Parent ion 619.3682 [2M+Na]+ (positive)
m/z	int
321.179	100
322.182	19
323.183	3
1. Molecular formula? C15H26N2O4
2. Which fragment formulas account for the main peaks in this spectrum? 321.179 C15H26N2NaO4+
3. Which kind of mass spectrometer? Bruker timsTOF Pro 2
4. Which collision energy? 40 eV
5. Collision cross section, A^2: 243.1
